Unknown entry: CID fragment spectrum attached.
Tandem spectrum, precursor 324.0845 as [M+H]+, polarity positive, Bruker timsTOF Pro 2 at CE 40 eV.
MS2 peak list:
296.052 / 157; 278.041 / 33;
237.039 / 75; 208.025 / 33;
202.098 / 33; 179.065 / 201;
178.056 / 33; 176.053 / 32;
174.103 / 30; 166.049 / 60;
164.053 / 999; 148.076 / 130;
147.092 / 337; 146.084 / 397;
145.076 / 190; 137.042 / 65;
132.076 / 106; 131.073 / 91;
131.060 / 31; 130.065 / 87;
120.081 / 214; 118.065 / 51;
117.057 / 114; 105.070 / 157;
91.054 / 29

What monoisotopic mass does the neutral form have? 323.0762. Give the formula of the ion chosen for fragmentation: C14H18N3O2S2+. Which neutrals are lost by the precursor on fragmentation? C2H4 (ethylene) to 296.052. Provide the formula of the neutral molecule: C14H17N3O2S2. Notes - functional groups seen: ester; aniline nitrogen; thioether; benzene ring. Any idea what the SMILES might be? Cc1cccc(Nc2nnc(SCC(=O)OCC)s2)c1C.
